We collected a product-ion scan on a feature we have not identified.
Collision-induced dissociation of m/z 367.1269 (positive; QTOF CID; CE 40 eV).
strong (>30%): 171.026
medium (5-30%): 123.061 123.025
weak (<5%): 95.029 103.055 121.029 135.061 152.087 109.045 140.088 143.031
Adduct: [M+H]+
Formula: C18H17F3N2O3
Smiles: O=C(CNC(=O)c1ccccc1OC(F)F)NCCc1ccc(F)cc1
